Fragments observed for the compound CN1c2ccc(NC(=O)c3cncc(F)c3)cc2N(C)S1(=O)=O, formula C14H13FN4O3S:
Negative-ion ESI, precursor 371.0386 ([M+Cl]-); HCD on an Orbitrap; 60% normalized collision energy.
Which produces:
- 41.9980|0.039
- 76.0186|0.041
- 96.0248|1.000
- 110.0405|0.037
- 146.0715|0.151
- 158.0351|0.048
- 172.0508|0.292
- 174.0663|0.046
- 255.0677|0.145
- 271.0991|0.109
